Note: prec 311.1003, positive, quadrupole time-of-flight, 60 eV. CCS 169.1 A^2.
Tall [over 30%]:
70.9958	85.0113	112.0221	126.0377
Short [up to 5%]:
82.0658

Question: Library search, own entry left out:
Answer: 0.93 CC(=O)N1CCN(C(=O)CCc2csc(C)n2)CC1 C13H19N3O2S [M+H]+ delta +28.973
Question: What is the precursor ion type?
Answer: [M+H]+
Question: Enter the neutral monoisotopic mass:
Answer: 310.0922
Question: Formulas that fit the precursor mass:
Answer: C10H19FN4O2S2 (-1.0 ppm), C13H24ClO2PS (+2.3 ppm), C13H18N4OS2 (+2.6 ppm), C12H22O5S2 (+7.0 ppm); 61 CHNOPSFCl formulas within 10 ppm
Question: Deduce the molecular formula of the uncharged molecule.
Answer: C13H18N4OS2
Question: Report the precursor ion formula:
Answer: C13H19N4OS2+
Question: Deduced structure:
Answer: Cc1nc(CN(C)C(=O)NC(C)c2csc(C)n2)cs1
Question: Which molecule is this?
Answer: 3-methyl-1-[1-(2-methyl-1,3-thiazol-4-yl)ethyl]-3-[(2-methyl-1,3-thiazol-4-yl)methyl]urea
